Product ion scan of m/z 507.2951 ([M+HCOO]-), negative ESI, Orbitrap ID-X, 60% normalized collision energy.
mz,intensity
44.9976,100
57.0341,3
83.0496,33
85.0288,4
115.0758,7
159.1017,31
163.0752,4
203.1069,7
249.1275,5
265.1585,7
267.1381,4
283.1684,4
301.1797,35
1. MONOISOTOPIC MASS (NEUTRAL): 462.2981
2. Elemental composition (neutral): C27H42O6
3. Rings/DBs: 7
4. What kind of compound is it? Lipids and lipid-like molecules / Steroids and steroid derivatives
5. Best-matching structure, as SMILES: CC(C)(O)CCC(O)C(C)(O)C1CC=C2C3=C(CCC21C)C1(C)CC(O)C(O)CC1C(=O)C3
6. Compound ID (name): Podecdysone B
